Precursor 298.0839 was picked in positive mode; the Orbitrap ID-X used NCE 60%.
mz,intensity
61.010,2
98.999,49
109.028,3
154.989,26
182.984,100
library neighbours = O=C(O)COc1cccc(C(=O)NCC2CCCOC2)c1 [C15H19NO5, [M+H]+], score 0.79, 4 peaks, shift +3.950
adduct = [M+H]+
neutral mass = 297.0768
candidate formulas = C13H16NO5P (0.0 ppm), C14H16ClNO4 (-0.5 ppm), C13H16FN3S2 (-1.2 ppm), C9H17Cl2N5O2 (+2.3 ppm); 23 CHNOPSFCl formulas within 5 ppm
formula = C14H16ClNO4
groups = carboxylic acid; amide; methoxy; benzene ring; piperidine; aryl chloride
smiles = COC1CCN(C(=O)c2ccc(C(=O)O)cc2Cl)CC1
